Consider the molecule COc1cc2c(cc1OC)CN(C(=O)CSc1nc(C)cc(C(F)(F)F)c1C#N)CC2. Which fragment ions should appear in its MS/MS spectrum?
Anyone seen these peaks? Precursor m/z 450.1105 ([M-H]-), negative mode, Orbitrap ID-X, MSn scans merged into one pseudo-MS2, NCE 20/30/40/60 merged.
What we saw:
57.9753=12, 183.0166=12, 185.0323=36, 201.9935=23, 217.0043=13, 229.0042=100, 230.0119=58, 256.9987=94
